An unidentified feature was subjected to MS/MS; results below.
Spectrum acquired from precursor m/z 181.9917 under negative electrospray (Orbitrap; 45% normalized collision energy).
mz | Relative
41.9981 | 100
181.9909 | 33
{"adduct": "[M-H]-", "neutral_mass": "182.9990", "precursor_ion": "C7H4NO3S-", "fragments": "41.9981 CNO-", "diagnostic_ions": "41.9981 = cyanate", "formula": "C7H5NO3S", "rdbe": "6", "class": "Organoheterocyclic compounds > Benzothiazoles", "groups": "lactam; sulfonamide; benzene ring", "name": "saccharin", "smiles": "O=C1NS(=O)(=O)c2ccccc21"}
